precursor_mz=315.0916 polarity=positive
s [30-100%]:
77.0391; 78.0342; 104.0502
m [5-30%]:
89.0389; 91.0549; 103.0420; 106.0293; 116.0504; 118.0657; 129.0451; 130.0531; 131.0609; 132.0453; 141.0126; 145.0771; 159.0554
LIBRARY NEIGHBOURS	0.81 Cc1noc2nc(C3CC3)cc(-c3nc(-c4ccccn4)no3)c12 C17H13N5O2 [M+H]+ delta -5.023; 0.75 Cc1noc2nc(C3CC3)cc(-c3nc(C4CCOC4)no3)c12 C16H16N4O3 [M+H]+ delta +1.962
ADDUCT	[M+H]+
FORMULA	C15H14N4O2S
SMILES	n1cc(C)sc1NC(=O)c1cc(C2CC2)nc2onc(C)c12
NAME	6-cyclopropyl-3-methyl-N-(5-methyl-1,3-thiazol-2-yl)-[1,2]oxazolo[5,4-b]pyridine-4-carboxamide
INSTRUMENT	Bruker timsTOF Pro 2
COLLISION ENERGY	60 eV
CCS	178.9
